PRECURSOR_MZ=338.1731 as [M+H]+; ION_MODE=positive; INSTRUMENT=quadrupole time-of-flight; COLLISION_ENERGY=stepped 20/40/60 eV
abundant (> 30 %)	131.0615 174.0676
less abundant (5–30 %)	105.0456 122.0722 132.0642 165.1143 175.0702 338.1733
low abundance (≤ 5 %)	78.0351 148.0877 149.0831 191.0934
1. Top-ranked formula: C17H19N7O
2. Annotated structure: n1cccnc1N1CCN(C(=O)NCc2cn3ccccc3n2)CC1
